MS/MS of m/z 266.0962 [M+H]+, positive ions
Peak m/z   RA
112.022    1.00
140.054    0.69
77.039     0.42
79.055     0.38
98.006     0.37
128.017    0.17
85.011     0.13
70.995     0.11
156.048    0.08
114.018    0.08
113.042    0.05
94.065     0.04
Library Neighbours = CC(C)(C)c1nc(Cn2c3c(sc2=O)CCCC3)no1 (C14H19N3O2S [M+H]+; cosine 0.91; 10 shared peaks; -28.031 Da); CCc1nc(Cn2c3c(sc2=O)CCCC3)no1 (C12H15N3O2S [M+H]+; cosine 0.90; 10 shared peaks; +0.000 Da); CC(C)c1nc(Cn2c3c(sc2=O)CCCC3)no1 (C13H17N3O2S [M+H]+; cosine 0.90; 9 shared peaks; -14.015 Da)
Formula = C12H15N3O2S
Smiles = CCc1noc(Cn2c3c(sc2=O)CCCC3)n1
Instrument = Bruker timsTOF Pro 2
Collision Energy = 60 eV
Ccs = 157.6
